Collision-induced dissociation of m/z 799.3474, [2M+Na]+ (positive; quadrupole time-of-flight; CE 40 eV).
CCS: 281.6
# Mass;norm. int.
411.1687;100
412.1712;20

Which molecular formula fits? C24H24N2O3
MS2 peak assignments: 411.1687 C24H24N2NaO3+
